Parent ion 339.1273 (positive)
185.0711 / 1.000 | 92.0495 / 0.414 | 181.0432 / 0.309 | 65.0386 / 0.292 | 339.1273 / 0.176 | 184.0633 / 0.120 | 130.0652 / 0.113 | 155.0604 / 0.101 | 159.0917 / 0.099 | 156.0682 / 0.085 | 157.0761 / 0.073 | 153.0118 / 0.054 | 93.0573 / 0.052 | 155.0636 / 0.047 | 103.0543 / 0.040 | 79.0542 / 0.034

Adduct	[M+H]+
Neutral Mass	338.1201
Candidate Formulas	C18H18N4OS (-0.3 ppm), C8H22ClF2N6O2P (+0.5 ppm), C7H18ClF3N8O2 (+2.0 ppm); 35 CHNOPSFCl formulas within 5 ppm
Formula	C18H18N4OS
Precursor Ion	C18H19N4OS+
Fragments	185.0711 C11H9N2O+; 184.0633 C11H8N2O+; 181.0432 C8H9N2OS+; 159.0917 C10H11N2+; 156.0682 C10H8N2+; 155.0604 C10H7N2+; 92.0495 C6H6N+; 65.0386 C5H5+
Rdbe	12
Smiles	O=C(Nc1nc2c(s1)CCCC2)c1cccn1Cc1ccncc1
Instrument	Orbitrap ID-X, MSn scans merged into one pseudo-MS2
Collision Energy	stepped or merged NCE 20/30/40/60
